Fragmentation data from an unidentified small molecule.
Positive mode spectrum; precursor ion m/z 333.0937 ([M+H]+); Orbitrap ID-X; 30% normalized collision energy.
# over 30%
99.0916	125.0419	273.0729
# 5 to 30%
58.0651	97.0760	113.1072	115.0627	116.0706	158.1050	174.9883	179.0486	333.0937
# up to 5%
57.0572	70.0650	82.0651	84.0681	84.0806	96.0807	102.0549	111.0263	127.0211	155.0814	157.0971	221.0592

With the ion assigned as [M+H]+, the free molecule has mass 333.0937 - 1.0073 = 332.0864.
40 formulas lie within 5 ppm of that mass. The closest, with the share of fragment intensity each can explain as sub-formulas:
C13H20N2O4S2 -0.1 ppm, 100%
C11H14F2N6O2S -0.8 ppm, 100%
C12H18FN4O2PS -2.4 ppm, 100%
C14H13FN6OS +2.6 ppm, 85%
Tie-break: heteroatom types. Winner C13H20N2O4S2 (-0.1 ppm, RDBE 5); runner-up C11H14F2N6O2S needs more element kinds.
Fragment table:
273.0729 C11H17N2O2S2+, loss of acetic acid (C2H4O2)
174.9883 C6H7O2S2+, loss of C7H14N2O2
115.0627 C5H9NO2+, loss of C8H12NO2S2
113.1072 C6H13N2+, loss of C7H8O4S2
99.0916 C5H11N2+, loss of C8H10O4S2
Interpreted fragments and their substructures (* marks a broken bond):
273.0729 *CN1CCN(S(=O)(=O)c2sc(C)cc2C)CC1
174.9883 *S(=O)(=O)c1sc(C)cc1C
113.1072 *CCN1CCN(*)CC1
99.0916 *CN1CCN(*)CC1
All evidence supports C13H20N2O4S2 with the connectivity Cc1cc(C)c(S(=O)(=O)N2CCN(CCC(=O)O)CC2)s1.
